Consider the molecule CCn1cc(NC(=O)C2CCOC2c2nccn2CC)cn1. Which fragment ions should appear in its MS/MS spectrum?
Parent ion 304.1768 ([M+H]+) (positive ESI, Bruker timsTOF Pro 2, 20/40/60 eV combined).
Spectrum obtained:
data <- data.frame(mz = c(121.0769, 137.1081, 149.1082, 167.1188, 190.0985, 193.0980, 304.1777),
  intensity = c(23, 14, 14, 54, 17, 63, 100),
  assignment = c("C7H9N2+", "C8H13N2+", "C9H13N2+", "C9H15N2O+", "C10H12N3O+", "C10H13N2O2+", "C15H22N5O2+"))
